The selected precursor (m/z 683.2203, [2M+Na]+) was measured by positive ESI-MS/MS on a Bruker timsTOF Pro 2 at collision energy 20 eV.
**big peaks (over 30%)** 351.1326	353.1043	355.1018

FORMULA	C15H20ClFN2O3
RDBE	6
